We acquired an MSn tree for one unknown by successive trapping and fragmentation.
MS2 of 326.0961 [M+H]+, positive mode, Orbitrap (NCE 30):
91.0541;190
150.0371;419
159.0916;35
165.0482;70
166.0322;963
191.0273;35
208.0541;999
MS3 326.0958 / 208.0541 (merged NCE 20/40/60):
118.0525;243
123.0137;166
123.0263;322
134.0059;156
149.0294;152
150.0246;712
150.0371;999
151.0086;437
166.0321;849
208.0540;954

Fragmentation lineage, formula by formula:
C17H16N3O2S+, minus C8H6O gives C9H10N3OS+
1. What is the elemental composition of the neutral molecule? C17H15N3O2S
2. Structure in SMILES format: CSc1ccccc1-c1nnc(NC(=O)Cc2ccccc2)o1
